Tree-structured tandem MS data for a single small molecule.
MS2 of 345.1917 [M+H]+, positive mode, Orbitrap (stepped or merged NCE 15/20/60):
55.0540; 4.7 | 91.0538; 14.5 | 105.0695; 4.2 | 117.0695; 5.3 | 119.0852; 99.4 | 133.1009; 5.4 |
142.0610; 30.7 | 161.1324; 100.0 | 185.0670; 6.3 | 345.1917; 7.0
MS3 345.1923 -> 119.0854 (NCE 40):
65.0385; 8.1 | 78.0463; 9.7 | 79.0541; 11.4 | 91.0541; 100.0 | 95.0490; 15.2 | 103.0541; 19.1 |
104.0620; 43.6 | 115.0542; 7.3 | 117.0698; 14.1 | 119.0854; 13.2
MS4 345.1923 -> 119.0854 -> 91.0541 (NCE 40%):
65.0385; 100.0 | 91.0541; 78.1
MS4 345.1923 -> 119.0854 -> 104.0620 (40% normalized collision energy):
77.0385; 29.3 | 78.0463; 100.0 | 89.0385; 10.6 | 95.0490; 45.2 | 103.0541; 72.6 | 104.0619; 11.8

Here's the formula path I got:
C18H25N4O3+ -(C9H14N4O3)-> C9H11+ -(C2H4)-> C7H7+
C18H25N4O3+ -(C9H14N4O3)-> C9H11+ -(CH3)-> C8H8+
FORMULA	C18H24N4O3
SMILES	C(=O)(NC(c1ccc(CC)cc1)C(C)C)N1CC2(C1)NC(=O)NC2=O
